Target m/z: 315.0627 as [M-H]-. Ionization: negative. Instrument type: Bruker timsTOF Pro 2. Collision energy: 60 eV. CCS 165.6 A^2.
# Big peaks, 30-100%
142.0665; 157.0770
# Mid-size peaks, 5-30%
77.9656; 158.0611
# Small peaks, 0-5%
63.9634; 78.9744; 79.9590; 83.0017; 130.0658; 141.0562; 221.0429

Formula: C13H14F2N2O3S
Groups: alcohol, sulfonamide, benzene ring, pyridine
Smiles: O=S(=O)(NCC(F)(F)CO)c1ccc(C)c2ncccc12
Name: N-(2,2-difluoro-3-hydroxypropyl)-8-methylquinoline-5-sulfonamide
